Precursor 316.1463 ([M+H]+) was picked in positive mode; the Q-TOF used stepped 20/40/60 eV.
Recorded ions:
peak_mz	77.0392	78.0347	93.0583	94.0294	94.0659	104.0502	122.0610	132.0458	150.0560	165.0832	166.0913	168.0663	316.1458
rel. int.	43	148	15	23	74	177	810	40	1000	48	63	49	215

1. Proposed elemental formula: C17H18FN3O2
2. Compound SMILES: CCOc1cccnc1C(=O)N1CCN(C)c2ccc(F)cc21
